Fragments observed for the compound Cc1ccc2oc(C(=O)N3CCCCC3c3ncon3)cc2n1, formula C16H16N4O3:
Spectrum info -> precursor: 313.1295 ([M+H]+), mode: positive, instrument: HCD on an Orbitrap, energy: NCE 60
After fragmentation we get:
53.038/2 84.081/3 104.049/24 133.052/3 134.060/13 159.055/4 160.039/100 215.082/3
